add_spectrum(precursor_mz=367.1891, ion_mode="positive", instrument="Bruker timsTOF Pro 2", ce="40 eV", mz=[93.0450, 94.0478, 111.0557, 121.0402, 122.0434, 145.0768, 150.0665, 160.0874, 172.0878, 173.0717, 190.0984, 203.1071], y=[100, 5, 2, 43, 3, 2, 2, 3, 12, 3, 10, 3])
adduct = [M+H]+
neutral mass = 366.1804
precursor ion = C19H23N6O2+
fragments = 190.0984 C10H12N3O+, 173.0717 C10H9N2O+, 172.0878 C10H10N3+, 160.0874 C9H10N3+, 121.0402 C6H5N2O+, 93.0450 C5H5N2+
formula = C19H22N6O2
rdbe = 12
groups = amide, pyrrolidine
smiles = Cc1cnc(C(=O)N2CCC(N(C(=O)c3cnc(C)cn3)C3CC3)C2)cn1
